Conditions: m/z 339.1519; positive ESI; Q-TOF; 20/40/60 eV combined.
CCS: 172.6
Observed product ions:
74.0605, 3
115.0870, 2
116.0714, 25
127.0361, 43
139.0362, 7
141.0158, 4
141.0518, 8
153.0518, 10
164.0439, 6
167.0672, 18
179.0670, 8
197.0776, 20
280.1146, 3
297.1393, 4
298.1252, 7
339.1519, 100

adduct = [M+H]+
fragments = 197.0776 C11H11F2O+, 179.0670 C11H9F2+, 167.0672 C10H9F2+, 164.0439 C10H6F2+, 153.0518 C9H7F2+, 141.0518 C8H7F2+, 139.0362 C8H5F2+, 127.0361 C7H5F2+
formula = C17H20F2N2O3
groups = amide, benzene ring, aryl fluoride
smiles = CC(=O)N1CC(NC(=O)C2(c3ccc(F)cc3F)CCOCC2)C1
